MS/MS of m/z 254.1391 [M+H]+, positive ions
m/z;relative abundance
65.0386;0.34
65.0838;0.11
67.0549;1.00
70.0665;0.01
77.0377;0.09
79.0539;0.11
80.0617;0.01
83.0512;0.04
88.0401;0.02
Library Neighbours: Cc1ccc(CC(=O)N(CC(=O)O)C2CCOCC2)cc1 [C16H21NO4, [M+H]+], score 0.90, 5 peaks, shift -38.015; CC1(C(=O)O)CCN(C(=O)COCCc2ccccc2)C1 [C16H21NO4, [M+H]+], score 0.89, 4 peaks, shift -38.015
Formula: C13H19NO4
Groups: carboxylic acid, amide
Smiles: O=C(O)CN(C(=O)C1CC=CC1)C1CCOCC1
Name: 2-[1-(cyclopent-3-en-1-yl)-N-(oxan-4-yl)formamido]acetic acid
Instrument: Bruker timsTOF Pro 2
Collision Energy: 60 eV
